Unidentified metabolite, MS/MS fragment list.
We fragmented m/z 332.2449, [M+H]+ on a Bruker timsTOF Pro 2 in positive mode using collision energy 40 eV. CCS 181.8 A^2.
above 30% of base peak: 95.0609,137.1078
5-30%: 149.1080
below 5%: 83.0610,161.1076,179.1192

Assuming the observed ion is [M+H]+, M is 332.2449 - 1.0073 = 331.2376 Da.
Mass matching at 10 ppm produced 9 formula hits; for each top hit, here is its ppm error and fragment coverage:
C18H29N5O +1.2 ppm, 100%
C15H30FN5O2 -2.2 ppm, 99%
C16H34N3O2P -3.7 ppm, 96%
C17H34ClN3O -4.3 ppm, 2%
C15H33N5OS -8.9 ppm, 94%
Equal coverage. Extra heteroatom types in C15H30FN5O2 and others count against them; C18H29N5O stands (+1.2 ppm, RDBE 7).
Going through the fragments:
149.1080 C9H13N2+, loss of C9H17N3O
137.1078 C8H13N2+, loss of C10H17N3O
95.0609 C5H7N2+, loss of C13H23N3O
Formula C18H29N5O - structure Cc1nn(C(C)C)cc1CNC(c1nccn1C)C1CCOCC1.
